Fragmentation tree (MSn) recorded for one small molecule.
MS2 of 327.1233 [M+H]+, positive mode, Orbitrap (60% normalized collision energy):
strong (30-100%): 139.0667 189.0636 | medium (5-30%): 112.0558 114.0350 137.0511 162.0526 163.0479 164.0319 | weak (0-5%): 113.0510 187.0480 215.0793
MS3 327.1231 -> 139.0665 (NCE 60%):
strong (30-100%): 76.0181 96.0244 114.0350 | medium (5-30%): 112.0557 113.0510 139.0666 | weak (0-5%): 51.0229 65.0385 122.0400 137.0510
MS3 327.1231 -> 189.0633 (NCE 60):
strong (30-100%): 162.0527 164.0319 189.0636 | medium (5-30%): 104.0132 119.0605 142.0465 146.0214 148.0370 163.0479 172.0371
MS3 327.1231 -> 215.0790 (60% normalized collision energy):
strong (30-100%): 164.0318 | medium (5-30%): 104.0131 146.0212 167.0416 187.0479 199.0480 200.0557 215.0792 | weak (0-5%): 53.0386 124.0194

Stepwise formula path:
C15H15F4N4+ -(C8H7F3N2)-> C7H8FN2+
C15H15F4N4+ -(C7H7FN2)-> C8H8F3N2+
C15H15F4N4+ -(C5H5FN2)-> C10H10F3N2+
Formula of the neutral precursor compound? C15H14F4N4
Candidate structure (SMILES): Fc1ccc(N2CCN(c3ccc(C(F)(F)F)cn3)CC2)nc1
